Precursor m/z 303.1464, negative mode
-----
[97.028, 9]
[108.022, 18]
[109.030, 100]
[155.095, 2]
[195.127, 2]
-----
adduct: [M-H]-
neutral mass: 304.1535
formula: C15H20N4O3
precursor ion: C15H19N4O3-
smiles: CCCN(Cc1nc(=O)[nH][nH]1)CC1COc2ccccc2O1
instrument: Bruker timsTOF Pro 2
collision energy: 40 eV
ccs: 188.9
